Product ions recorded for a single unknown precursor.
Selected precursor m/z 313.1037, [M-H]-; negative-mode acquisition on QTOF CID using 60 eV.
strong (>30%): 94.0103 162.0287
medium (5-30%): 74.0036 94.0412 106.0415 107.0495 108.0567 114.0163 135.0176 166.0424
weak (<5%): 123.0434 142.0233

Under [M-H]-, neutral M equals 313.1037 + 1.0073 = 314.1110 Da.
formula_candidates=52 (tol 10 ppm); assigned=C12H13F3N6O; error=+2.2 ppm; rdbe=8
Breaking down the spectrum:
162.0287 C5H3F3N3-, loss of C7H9N3O
114.0163 C5H2F2N-, loss of C7H10FN5O
108.0567 C5H6N3-, loss of C7H6F3N3O
106.0415 C5H4N3-, loss of C7H8F3N3O
94.0412 C4H4N3-, loss of C8H8F3N3O
Q: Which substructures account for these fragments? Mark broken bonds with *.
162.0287 *N(*)c1ccc(C(F)(F)F)nn1
94.0412 *CC(*)c1ncn[nH]1
We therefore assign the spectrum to COC1CC(c2ncn[nH]2)N(c2ccc(C(F)(F)F)nn2)C1, a compound of formula C12H13F3N6O.
